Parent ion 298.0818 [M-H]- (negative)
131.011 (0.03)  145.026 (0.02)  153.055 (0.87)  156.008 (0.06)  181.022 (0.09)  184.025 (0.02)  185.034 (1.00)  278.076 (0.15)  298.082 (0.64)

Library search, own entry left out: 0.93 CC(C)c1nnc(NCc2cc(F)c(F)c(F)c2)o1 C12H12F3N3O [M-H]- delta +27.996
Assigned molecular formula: C13H12F3N3O2
Which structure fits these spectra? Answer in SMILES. Fc1cc(CNc2nnc(C3CCCO3)o2)cc(F)c1F
Instrument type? Bruker timsTOF Pro 2
Which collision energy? 20 eV
CCS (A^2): 168.0
